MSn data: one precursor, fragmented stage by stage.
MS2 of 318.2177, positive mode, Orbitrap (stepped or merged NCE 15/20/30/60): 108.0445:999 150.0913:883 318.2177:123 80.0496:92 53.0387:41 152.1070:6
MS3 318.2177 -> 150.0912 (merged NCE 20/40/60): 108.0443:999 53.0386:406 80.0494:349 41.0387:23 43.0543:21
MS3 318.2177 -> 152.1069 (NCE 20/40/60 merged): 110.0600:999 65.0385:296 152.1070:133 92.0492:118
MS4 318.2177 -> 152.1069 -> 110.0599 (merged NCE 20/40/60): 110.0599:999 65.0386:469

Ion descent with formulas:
C18H28N3O2+ -(C9H16N2O)-> C9H12NO+
C18H28N3O2+ -(C9H14N2O)-> C9H14NO+ -(C3H6)-> C6H8NO+
Which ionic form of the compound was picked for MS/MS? [M+H]+
Elemental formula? C18H27N3O2
Annotation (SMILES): CCCOc1ccc(CN2CCN(C(=O)C3CCC3)CC2)cn1
Q: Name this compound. 1-CYCLOBUTANECARBONYL-4-[(6-PROPOXYPYRIDIN-3-YL)METHYL]PIPERAZINE
